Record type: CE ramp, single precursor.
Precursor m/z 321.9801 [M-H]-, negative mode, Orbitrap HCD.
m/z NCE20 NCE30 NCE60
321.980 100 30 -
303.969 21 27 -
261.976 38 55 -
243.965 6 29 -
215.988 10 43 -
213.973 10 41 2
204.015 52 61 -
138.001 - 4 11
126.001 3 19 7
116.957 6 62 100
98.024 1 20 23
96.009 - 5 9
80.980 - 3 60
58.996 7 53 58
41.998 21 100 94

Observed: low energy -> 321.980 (C11H13ClNO2S3-) base peak; high energy -> 116.957 (C4H2ClS-) base peak.
Annotate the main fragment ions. 303.969 C11H11ClNOS3-, 261.976 C9H9ClNO2S2-, 243.965 C9H7ClNOS2-, 215.988 C8H7ClNO2S-, 213.973 C8H5ClNO2S-, 204.015 C7H10NO2S2-, 138.001 C6H4NOS-, 126.001 C5H4NOS-. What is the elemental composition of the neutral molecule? C11H14ClNO2S3. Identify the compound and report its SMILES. C(=O)(NCC1(O)CSCCSC1)c1ccc(Cl)s1. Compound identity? 5-Chloro-N-[(6-hydroxy-1,4-dithiepan-6-yl)methyl]thiophene-2-carboxamide.
